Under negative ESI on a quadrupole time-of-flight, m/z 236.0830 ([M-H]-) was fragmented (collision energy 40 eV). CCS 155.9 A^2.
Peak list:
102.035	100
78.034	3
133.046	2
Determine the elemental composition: C14H11N3O. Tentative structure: N#Cc1cccc(C(=O)NCc2ccncc2)c1.
